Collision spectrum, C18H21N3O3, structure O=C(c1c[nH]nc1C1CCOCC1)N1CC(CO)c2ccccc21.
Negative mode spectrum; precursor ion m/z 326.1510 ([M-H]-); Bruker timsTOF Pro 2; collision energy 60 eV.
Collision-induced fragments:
179.0825:5[C9H11N2O2-] 149.0719:28[C8H9N2O-] 149.0343:6[C7H5N2O2-] 147.0552:7[C8H7N2O-] 135.0558:16[C7H7N2O-] 134.0485:23[C7H6N2O-] 133.0770:5[C8H9N2-] 133.0402:25[C7H5N2O-] 132.0317:4[C7H4N2O-] 122.0497:10[C6H6N2O-] 121.0774:22[C7H9N2-] 121.0402:100[C6H5N2O-] 119.0615:4[C7H7N2-] 119.0242:7[C6H3N2O-] 118.0647:7[C8H8N-] 116.0509:89[C8H6N-] 106.0544:5[C6H6N2-] 93.0446:17[C5H5N2-] 92.0511:3[C6H6N-] 65.9982:4
